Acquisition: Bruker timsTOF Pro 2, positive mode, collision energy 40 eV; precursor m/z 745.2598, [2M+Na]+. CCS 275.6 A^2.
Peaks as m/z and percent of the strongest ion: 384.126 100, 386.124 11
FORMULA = C19H23NO4S
RDBE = 9
